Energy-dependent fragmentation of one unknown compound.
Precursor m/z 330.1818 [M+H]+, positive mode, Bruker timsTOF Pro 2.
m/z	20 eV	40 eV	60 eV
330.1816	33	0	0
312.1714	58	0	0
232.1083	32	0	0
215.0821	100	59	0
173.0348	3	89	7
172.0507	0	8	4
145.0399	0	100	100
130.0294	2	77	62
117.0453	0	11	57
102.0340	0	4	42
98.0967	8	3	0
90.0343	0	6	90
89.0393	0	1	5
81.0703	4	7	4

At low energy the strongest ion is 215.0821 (C12H11N2O2+), but at high energy 145.0399 (C8H5N2O+) outgrows it.
Q: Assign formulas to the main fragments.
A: 312.1714 C18H22N3O2+, 232.1083 C12H14N3O2+, 215.0821 C12H11N2O2+, 173.0348 C9H5N2O2+, 145.0399 C8H5N2O+, 130.0294 C8H4NO+, 117.0453 C7H5N2+, 90.0343 C6H4N+
Q: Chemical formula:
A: C18H23N3O3
Q: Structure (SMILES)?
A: CC(C)n1nc(C(=O)NC2CCCCC2O)c2ccccc2c1=O
